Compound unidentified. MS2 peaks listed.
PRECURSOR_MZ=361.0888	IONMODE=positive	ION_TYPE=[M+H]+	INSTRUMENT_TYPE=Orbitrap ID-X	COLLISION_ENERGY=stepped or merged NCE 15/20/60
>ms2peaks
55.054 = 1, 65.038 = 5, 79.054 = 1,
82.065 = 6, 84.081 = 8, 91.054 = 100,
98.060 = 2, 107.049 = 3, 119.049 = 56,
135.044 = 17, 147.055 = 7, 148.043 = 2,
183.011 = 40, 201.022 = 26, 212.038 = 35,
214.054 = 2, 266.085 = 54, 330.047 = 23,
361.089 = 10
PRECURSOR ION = C14H21N2O5S2+
FORMULA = C14H20N2O5S2
SMILES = CNS(=O)(=O)C1CCN(S(=O)(=O)c2cccc3c2OCC3)CC1
